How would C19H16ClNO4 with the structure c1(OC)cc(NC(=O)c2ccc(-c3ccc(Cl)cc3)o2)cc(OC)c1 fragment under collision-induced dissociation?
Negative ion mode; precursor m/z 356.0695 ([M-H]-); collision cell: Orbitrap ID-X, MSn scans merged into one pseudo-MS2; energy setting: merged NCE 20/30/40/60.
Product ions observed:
(356.068 91.3)[C19H15ClNO4-] (292.089 3.7) (221.000 4.4) (178.051 2.9)[C9H8NO3-] (177.011 100.0)[C10H6ClO-] (149.016 8.6)[C9H6Cl-] (135.001 31.0) (65.003 6.3)[C4HO-] (41.003 49.2)
